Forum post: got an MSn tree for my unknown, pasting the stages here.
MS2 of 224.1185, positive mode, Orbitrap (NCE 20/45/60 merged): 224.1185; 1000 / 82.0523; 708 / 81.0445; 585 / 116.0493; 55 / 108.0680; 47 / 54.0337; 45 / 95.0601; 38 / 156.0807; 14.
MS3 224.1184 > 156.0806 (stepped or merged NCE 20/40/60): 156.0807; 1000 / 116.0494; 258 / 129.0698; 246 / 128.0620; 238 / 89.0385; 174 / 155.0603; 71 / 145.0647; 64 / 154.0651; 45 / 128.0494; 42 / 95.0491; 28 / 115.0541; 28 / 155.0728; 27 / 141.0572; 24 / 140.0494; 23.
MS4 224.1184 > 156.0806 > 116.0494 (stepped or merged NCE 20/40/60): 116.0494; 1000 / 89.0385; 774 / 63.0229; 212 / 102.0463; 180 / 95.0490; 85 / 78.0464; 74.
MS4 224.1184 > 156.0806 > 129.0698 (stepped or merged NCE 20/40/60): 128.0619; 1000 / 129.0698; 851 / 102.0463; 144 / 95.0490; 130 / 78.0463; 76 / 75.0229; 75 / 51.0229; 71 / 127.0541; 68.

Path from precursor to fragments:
C14H14N3+ -(C3H4N2)-> C11H10N+ -(C3H4)-> C8H6N+
C14H14N3+ -(C3H4N2)-> C11H10N+ -(CHN)-> C10H9+
{"adduct": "[M+H]+", "formula": "C14H13N3", "class": "Imidazopyridines", "smiles": "C1Cc2cncn2C(c2ccc(C#N)cc2)C1", "name": "Fadrozole"}
